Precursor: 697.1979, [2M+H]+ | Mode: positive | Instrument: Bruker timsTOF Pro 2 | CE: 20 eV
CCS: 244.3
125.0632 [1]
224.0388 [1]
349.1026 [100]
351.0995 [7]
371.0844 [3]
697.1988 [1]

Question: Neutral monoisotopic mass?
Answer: 348.0944
Question: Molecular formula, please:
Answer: C17H17FN2O3S
Question: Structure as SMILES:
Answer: CC(=O)N1CCc2ccc(S(=O)(=O)Nc3ccc(F)cc3C)cc21
Question: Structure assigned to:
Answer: 1-acetyl-N-(4-fluoro-2-methylphenyl)-2,3-dihydro-1H-indole-6-sulfonamide
